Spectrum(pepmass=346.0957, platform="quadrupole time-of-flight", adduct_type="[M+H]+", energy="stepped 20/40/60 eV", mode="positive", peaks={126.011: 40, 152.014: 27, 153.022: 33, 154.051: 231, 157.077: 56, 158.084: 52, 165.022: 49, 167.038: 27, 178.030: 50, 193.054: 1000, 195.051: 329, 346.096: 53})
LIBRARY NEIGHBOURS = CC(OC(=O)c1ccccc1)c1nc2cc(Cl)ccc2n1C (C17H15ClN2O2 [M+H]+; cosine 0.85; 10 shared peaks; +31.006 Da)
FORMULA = C17H16ClN3O3
FRAGMENTS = 193.054 C10H10ClN2+; 165.022 C8H6ClN2+; 158.084 C10H10N2+; 157.077 C10H9N2+; 154.051 C7H8NO3+; 153.022 C7H6ClN2+
SMILES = CC(OC(=O)c1ccn(C)c(=O)c1)c1nc2cc(Cl)ccc2n1C
NAME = 1-(5-chloro-1-methyl-1H-1,3-benzodiazol-2-yl)ethyl 1-methyl-2-oxo-1,2-dihydropyridine-4-carboxylate
